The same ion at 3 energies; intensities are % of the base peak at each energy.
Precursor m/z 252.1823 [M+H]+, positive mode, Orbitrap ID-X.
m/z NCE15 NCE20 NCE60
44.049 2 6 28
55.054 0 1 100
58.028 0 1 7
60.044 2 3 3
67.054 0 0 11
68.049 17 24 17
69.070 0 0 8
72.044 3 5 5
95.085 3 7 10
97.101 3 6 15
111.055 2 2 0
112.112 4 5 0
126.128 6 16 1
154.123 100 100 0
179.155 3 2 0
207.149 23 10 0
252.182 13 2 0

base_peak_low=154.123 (C9H16NO+); base_peak_high=55.054 (C4H7+)
Q: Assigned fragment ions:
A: 154.123 C9H16NO+; 126.128 C8H16N+; 97.101 C7H13+; 95.085 C7H11+; 68.049 C4H6N+; 67.054 C5H7+; 55.054 C4H7+; 44.049 C2H6N+
Q: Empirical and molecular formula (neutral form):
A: C12H21N5O
Q: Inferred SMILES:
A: C(=O)(Cn1cc(CN)nn1)NCC1CCCCC1
